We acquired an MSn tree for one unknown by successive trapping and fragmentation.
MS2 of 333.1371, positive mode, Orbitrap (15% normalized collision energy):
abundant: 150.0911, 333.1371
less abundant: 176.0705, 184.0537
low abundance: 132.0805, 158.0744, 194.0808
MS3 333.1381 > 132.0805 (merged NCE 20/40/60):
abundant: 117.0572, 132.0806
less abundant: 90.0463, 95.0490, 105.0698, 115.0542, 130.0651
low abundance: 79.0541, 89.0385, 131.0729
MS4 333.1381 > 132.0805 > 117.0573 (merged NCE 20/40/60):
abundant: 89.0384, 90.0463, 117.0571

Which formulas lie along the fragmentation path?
C16H21N4O2S+ -(C7H11N3O2S)-> C9H10N+ -(CH3)-> C8H7N+
Question: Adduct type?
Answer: [M+H]+
Question: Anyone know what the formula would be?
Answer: C16H20N4O2S
Question: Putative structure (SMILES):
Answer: CCCCc1nnc(NC(=O)N2CC(CO)c3ccccc32)s1
